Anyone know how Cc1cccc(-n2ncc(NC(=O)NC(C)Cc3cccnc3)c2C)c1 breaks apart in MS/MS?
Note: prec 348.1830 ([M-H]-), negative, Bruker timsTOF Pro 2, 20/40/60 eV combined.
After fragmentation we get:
92.051  24 <C6H6N->
106.066  34 <C7H8N->
144.069  151 <C9H8N2->
159.093  113 <C10H11N2->
186.103  999 <C11H12N3->
229.109  41 <C12H13N4O->
348.185  113 <C20H22N5O->
